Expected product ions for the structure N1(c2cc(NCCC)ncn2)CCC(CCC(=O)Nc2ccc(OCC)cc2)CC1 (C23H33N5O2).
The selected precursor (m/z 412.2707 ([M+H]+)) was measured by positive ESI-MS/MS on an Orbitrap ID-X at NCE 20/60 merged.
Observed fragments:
mass|I(rel)|Ion
138.0909|85|C8H12NO+
153.1131|94|C7H13N4+
165.1132|183|C8H13N4+
191.1287|86|C10H15N4+
193.0854|110|
257.1757|79|C15H21N4+
275.1868|263|C15H23N4O+
412.2705|1000|C23H34N5O2+
